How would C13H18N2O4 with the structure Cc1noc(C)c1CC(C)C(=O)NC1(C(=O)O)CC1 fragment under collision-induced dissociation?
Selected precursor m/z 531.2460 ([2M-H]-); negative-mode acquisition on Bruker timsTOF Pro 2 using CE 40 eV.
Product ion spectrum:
<pre>
mz=100.0399 int=12 [C4H6NO2-]
mz=112.0772 int=3 [C6H10NO-]
mz=138.0926 int=3 [C8H12NO-]
mz=164.0713 int=4 [C9H10NO2-]
mz=221.1291 int=29 [C12H17N2O2-]
mz=265.1191 int=100 [C13H17N2O4-]
</pre>
